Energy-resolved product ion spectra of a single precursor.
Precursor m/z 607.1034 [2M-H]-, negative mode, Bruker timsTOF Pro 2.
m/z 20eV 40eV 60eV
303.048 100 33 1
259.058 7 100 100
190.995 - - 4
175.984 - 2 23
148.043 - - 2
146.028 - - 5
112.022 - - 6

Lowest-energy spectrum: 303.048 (C11H15N2O4S2-) on top. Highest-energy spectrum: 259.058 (C10H15N2O2S2-) on top.
Q: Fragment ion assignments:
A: 303.048 C11H15N2O4S2-, 259.058 C10H15N2O2S2-, 175.984 C5H6NO2S2-
Q: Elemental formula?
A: C11H16N2O4S2
Q: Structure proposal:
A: Cc1nc(C)c(S(=O)(=O)N2CC(C)C(C(=O)O)C2)s1
